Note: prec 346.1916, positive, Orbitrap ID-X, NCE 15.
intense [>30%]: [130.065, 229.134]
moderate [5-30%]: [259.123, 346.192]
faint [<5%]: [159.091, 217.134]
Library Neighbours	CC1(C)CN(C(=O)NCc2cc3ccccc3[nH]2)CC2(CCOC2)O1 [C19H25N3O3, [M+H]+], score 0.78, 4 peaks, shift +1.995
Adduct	[M+H]+
Formula	C22H23N3O
Fragments	259.123 C18H15N2+; 229.134 C14H17N2O+; 130.065 C9H8N+
Groups	amide, benzene ring, indole
Smiles	CCCC(=O)N(Cc1cccc2[nH]ccc12)Cc1cccc2[nH]ccc12
